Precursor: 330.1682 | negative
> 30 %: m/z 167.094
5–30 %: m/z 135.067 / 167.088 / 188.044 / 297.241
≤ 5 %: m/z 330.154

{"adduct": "[M-H]-", "neutral_mass": "331.1757", "formula": "C15H21N7O2", "fragments": "167.094 C7H11N4O-, 135.067 C6H7N4-", "smiles": "COC1CN(C(=O)Nc2ccnc(N(C)C)c2)CC1c1c[nH]nn1", "instrument": "Bruker timsTOF Pro 2", "collision_energy": "stepped 20/40/60 eV", "ccs": "201.8"}
